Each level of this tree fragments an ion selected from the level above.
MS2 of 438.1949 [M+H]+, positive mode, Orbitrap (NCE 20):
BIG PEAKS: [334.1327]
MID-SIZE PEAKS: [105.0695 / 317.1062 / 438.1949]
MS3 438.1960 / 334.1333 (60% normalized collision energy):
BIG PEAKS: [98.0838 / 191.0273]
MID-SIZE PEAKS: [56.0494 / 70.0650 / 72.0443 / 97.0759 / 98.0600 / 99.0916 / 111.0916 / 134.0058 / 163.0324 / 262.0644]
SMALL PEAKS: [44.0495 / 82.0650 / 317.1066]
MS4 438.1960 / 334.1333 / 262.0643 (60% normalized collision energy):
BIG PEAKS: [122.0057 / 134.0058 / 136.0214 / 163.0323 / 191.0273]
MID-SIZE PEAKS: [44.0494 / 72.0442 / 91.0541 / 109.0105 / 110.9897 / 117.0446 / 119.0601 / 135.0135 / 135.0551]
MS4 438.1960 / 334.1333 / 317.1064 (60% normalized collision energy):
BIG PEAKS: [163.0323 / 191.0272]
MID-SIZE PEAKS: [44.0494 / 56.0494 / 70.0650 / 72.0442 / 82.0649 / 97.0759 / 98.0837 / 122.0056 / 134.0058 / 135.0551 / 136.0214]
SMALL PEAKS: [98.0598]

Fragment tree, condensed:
C23H28N5O2S+, minus C8H8 gives C15H20N5O2S+, minus C3H8N2 gives C12H12N3O2S+
C23H28N5O2S+, minus C8H8 gives C15H20N5O2S+, minus H3N gives C15H17N4O2S+
Provide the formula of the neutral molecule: C23H27N5O2S. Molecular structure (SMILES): CC(NC(=O)Cn1nc(C(=O)N2CCN(C)CC2)cc1-c1cccs1)c1ccccc1.
